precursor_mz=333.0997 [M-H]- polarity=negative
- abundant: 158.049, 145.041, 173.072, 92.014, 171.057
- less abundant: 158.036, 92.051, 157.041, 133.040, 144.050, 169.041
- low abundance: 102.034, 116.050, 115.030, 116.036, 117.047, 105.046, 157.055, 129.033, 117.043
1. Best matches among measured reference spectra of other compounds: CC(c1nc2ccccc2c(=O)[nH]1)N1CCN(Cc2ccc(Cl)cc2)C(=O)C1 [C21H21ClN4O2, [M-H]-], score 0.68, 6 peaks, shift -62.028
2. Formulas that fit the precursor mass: C15H23FO3S2 (-0.9 ppm), C18H14N4O3 (+1.2 ppm), C12H20Cl2N6O (-1.8 ppm), C13H20F2N4S2 (-8.3 ppm); 81 CHNOPSFCl formulas within 10 ppm
3. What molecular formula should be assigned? C18H14N4O3
4. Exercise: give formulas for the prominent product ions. 173.072 C10H9N2O-; 171.057 C10H7N2O-; 158.049 C9H6N2O-; 158.036 C8H4N3O-; 145.041 C8H5N2O-
5. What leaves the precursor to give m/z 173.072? C8H4N2O2
6. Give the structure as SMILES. C#CCNC(=O)c1ccccc1NC(=O)c1cc(-c2ccco2)[nH]n1
7. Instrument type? Bruker timsTOF Pro 2
8. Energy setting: 60 eV
9. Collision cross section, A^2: 177.7
